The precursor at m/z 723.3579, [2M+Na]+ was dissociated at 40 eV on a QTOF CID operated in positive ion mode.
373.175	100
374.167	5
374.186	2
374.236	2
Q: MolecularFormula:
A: C19H22N6O
Q: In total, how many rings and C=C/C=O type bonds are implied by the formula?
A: 12
